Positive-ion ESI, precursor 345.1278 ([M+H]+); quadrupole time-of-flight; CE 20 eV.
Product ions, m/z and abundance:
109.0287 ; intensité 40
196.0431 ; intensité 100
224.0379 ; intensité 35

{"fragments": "224.0379 C10H10NO3S+; 196.0431 C9H10NO2S+; 109.0287 C6H5O2+", "formula": "C18H20N2O3S", "smiles": "Cc1ccoc1C(=O)N1CSCC1C(=O)Nc1cccc(C)c1C"}
